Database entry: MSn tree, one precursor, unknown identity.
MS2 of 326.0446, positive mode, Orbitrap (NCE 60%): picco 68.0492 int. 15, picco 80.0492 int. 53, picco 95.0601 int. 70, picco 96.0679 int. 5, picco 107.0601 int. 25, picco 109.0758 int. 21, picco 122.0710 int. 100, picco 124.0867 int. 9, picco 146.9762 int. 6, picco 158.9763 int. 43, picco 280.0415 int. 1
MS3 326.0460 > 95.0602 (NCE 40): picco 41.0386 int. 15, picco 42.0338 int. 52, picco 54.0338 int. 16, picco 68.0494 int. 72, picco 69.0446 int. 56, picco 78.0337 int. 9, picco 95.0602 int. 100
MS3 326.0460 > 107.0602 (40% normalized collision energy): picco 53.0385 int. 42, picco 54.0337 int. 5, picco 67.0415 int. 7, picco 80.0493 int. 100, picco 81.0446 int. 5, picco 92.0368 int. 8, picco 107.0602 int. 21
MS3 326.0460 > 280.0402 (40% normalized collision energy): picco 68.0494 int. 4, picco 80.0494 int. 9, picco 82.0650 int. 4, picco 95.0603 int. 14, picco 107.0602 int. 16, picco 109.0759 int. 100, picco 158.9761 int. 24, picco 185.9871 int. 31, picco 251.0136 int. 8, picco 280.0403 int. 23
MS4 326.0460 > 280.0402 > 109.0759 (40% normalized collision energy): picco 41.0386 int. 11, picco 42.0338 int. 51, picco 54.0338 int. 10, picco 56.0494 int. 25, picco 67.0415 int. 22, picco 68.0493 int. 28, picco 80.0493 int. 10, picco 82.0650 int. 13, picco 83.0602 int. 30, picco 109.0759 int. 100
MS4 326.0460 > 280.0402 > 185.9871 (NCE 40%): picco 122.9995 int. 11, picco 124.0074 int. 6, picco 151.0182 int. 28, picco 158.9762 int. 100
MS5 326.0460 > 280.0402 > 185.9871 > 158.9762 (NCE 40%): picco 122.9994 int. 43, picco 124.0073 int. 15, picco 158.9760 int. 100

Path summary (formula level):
C14H14Cl2N3O2+ -(C9H7Cl2NO2)-> C5H7N2+
C14H14Cl2N3O2+ -(C8H7Cl2NO2)-> C6H7N2+
C14H14Cl2N3O2+ -(CH2O2)-> C13H12Cl2N3+ -(C7H3Cl2N)-> C6H9N2+
C14H14Cl2N3O2+ -(CH2O2)-> C13H12Cl2N3+ -(C5H6N2)-> C8H6Cl2N+ -(CHN)-> C7H5Cl2+
Which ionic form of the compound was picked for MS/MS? [M+H]+. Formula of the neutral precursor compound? C14H13Cl2N3O2. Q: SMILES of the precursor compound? O=C(C(O)c1cc(Cl)cc(Cl)c1)N1CCc2[nH]ncc2C1.
